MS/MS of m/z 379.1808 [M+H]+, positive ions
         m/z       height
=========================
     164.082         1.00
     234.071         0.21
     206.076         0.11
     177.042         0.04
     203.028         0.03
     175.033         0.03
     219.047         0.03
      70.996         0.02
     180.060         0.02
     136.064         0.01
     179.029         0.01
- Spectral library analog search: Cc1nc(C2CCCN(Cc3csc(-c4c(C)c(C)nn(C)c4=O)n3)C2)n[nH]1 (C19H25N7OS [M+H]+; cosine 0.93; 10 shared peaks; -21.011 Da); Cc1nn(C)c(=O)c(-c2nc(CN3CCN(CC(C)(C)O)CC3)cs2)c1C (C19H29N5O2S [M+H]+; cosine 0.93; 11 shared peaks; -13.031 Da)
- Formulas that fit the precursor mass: C13H29F2N2O6P (+1.0 ppm), C18H26N4O3S (+2.5 ppm), C16H28FN2O5P (+4.1 ppm), C12H26ClF3N6O2 (-6.0 ppm), C17H30O7S (+6.1 ppm); 78 CHNOPSFCl formulas within 10 ppm
- Proposed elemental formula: C18H26N4O3S
- Precursor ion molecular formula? C18H27N4O3S+
- Exercise: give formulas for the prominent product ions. 234.071 C11H12N3OS+, 206.076 C10H12N3S+, 203.028 C10H7N2OS+, 175.033 C9H7N2S+
- Compute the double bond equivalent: 8
- Structural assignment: Cc1nn(C)c(=O)c(-c2nc(CN(C)C3(CO)CCOCC3)cs2)c1C
- MS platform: Bruker timsTOF Pro 2
- Collision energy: 60 eV
- CCS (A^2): 186.8
